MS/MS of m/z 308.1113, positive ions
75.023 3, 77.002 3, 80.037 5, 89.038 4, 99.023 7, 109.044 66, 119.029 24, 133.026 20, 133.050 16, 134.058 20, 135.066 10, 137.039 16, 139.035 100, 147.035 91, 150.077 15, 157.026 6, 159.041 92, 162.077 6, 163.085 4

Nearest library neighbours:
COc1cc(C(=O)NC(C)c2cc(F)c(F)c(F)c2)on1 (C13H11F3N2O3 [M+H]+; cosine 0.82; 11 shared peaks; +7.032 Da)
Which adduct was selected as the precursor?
[M+H]+
Formula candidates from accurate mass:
C10H17F4NO5 (-0.9 ppm), C14H12F3N5 (-1.5 ppm), C19H17NOS (+3.1 ppm), C11H21F4NS2 (-3.7 ppm), C13H19F2NO3S (-4.4 ppm); 18 CHNOPSFCl formulas within 5 ppm
Which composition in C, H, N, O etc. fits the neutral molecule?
C14H12F3N5
Groups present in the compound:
benzene ring, pyrazole, pyrimidine, aryl fluoride
Name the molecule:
1-methyl-N-[2-(2,3,4-trifluorophenyl)ethyl]-1H-pyrazolo[3,4-d]pyrimidin-4-amine
Output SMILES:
n1cnc2c(cnn2C)c1NCCc1ccc(F)c(F)c1F
Instrument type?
Orbitrap ID-X
Which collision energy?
60% (normalized)
